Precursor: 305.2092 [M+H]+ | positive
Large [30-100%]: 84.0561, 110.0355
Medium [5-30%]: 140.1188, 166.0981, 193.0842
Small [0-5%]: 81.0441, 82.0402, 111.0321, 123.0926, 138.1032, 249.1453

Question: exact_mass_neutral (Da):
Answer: 304.2012
Question: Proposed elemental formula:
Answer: C15H24N6O
Question: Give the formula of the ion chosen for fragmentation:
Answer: C15H25N6O+
Question: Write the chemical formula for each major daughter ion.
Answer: 249.1453 C11H17N6O+; 193.0842 C7H9N6O+; 166.0981 C8H12N3O+; 140.1188 C7H14N3+; 138.1032 C7H12N3+; 110.0355 C4H4N3O+; 84.0561 C3H6N3+; 82.0402 C3H4N3+
Question: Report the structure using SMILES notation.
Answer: CC(C)Cn1cc(NC(=O)Nc2cnn(CC(C)C)c2)cn1
Question: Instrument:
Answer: Bruker timsTOF Pro 2
Question: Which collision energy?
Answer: 40 eV
Question: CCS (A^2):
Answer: 185.7
